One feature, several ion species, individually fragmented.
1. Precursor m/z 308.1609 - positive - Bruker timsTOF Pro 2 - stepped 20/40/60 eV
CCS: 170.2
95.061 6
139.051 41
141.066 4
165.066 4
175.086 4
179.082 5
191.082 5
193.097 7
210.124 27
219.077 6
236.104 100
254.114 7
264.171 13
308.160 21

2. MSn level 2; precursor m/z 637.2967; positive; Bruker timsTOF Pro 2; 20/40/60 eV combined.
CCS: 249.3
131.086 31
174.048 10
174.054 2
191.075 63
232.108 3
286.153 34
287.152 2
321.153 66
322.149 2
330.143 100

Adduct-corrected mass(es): 307.1536 from 308.1609 as [M+H]+; 307.1537 from 637.2967 as [2M+Na]+.
FORMULA	C15H21N3O4
FRAGMENTS	from the [2M+Na]+ precursor, 330.143 C15H21N3NaO4+, 286.153 C14H21N3NaO2+, 232.108 C12H14N3O2+
SMILES	Cn1nc(C2CCCN(C(=O)OCC3CC3)C2)cc1C(=O)O
NAME	3-{1-[(cyclopropylmethoxy)carbonyl]piperidin-3-yl}-1-methyl-1H-pyrazole-5-carboxylic acid
